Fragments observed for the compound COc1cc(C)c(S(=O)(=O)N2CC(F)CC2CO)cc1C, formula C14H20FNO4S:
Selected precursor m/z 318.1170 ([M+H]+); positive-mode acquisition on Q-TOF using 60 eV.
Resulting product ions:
77.0389 498 C6H5+
79.0547 357
91.0550 999 C4H8FO+
102.0721 179 C5H9FN+
103.0552 430 C5H8FO+
105.0707 240 C5H10FO+
120.0575 206 C8H8O+
135.0812 217
